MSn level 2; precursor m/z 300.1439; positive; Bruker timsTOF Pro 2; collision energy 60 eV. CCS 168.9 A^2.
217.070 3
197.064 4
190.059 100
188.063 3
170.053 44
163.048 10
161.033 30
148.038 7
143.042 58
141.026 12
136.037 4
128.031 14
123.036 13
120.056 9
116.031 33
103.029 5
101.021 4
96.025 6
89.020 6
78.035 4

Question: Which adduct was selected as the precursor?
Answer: [M+H]+
Question: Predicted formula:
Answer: C13H16F3N5
Question: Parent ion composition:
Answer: C13H17F3N5+
Question: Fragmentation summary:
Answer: 163.048 C6H6F3N2+; 161.033 C6H4F3N2+; 143.042 C6H5F2N2+; 141.026 C6H3F2N2+; 128.031 C6H4F2N+; 123.036 C6H4FN2+; 120.056 C6H6N3+; 103.029 C6H3N2+
Question: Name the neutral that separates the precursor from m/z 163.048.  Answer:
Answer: C7H11N3
Question: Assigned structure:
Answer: Cc1cc(C(F)(F)F)nc(Nc2cnn(C(C)(C)C)c2)n1
Question: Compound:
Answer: N-(1-tert-butyl-1H-pyrazol-4-yl)-4-methyl-6-(trifluoromethyl)pyrimidin-2-amine
